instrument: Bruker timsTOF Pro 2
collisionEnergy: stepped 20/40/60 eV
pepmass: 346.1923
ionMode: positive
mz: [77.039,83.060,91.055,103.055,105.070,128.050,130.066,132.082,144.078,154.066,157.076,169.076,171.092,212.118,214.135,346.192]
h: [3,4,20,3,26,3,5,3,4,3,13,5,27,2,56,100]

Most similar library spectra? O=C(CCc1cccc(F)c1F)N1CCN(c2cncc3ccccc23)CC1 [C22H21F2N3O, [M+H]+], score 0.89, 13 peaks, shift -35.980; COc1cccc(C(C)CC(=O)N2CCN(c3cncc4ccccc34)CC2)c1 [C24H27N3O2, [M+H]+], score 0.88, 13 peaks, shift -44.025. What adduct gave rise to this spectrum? [M+H]+. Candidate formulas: C9H22F3N9O2 (+0.5 ppm), C16H28ClF4N (+1.1 ppm), C14H25ClFN7 (+1.8 ppm), C22H23N3O (+2.6 ppm); 37 CHNOPSFCl formulas within 10 ppm. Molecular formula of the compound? C22H23N3O. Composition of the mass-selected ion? C22H24N3O+. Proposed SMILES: O=C(CCc1ccccc1)N1CCN(c2cncc3ccccc23)CC1.
